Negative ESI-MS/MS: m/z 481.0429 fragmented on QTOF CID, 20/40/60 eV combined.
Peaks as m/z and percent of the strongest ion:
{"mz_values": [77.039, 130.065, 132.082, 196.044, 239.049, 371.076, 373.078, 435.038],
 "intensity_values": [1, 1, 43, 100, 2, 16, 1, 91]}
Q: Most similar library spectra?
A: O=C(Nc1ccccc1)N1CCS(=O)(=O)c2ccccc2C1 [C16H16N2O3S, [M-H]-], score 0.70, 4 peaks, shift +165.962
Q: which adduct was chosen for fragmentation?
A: [M+HCOO]-
Q: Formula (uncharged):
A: C19H21BrN2O3S
Q: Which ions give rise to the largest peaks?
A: 435.038 C19H20BrN2O3S-, 196.044 C9H10NO2S-, 132.082 C9H10N-
Q: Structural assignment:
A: CC(Cc1cccc(Br)c1)NC(=O)N1CCS(=O)(=O)c2ccccc2C1
